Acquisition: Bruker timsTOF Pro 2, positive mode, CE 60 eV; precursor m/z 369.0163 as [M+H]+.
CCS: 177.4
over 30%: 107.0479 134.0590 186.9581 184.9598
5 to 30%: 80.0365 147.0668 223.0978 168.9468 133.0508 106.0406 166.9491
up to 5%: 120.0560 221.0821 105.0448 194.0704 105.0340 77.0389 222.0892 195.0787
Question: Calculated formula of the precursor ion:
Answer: C14H12BrF2N4O+
Question: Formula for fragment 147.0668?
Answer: C7H7N4+
Question: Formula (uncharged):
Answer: C14H11BrF2N4O
Question: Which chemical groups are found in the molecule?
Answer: benzene ring, pyridine, pyrazole, aryl bromide
Question: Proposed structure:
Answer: FC(F)Oc1ccc(CNc2cnc3[nH]ncc3c2)cc1Br
